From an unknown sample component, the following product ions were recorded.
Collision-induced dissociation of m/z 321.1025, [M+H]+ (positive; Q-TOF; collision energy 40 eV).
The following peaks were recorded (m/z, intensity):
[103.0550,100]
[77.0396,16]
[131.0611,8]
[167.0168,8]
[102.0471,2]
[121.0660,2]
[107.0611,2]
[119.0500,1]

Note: [M+H]+ assumed; M = 321.1025 - 1.0073 = 320.0952 Da.
Accurate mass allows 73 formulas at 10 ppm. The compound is C14H16N4O3S (+2.8 ppm, 9 rings plus double bonds).
Proposed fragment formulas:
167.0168 C8H7O2S+, loss of C6H10N4O
103.0550 C8H7+, loss of C6H10N4O3S
77.0396 C6H5+, loss of C8H12N4O3S; phenyl
Likely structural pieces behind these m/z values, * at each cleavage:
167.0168 *S(=O)(=O)c1ccc(C=C)cc1
103.0550 *c1ccc(C=C)cc1
77.0396 *c1ccc(*)cc1
Compound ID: {1-[1-(4-ethenylbenzenesulfonyl)azetidin-3-yl]-1H-1,2,3-triazol-4-yl}methanol; molecular formula C14H16N4O3S; SMILES C=Cc1ccc(S(=O)(=O)N2CC(n3cc(CO)nn3)C2)cc1
